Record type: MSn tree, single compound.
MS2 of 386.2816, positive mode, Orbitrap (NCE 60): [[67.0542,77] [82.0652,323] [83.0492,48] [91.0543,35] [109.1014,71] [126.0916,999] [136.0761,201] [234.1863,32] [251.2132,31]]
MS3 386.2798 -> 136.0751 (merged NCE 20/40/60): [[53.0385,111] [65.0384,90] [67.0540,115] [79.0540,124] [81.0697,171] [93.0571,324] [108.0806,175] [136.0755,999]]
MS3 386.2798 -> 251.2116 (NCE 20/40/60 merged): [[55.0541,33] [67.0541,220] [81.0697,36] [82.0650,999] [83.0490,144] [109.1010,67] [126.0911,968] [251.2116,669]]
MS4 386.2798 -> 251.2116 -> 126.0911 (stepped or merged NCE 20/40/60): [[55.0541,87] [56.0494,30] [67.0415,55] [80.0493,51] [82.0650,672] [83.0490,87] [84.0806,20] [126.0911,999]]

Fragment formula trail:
C23H36N3O2+ -(C15H26N2O)-> C8H10NO+
C23H36N3O2+ -(C8H9NO)-> C15H27N2O+ -(C8H15N)-> C7H12NO+
Q: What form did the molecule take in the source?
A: [M+H]+
Q: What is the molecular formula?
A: C23H35N3O2
Q: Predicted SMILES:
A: Cc1[nH]c(C(=O)N2CCC(CC(=O)NCCC3=CCCCC3)CC2)c(C)c1C
Q: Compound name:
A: N-[2-(CYCLOHEX-1-EN-1-YL)ETHYL]-2-[1-(3,4,5-TRIMETHYL-1H-PYRROLE-2-CARBONYL)PIPERIDIN-4-YL]ACETAMIDE
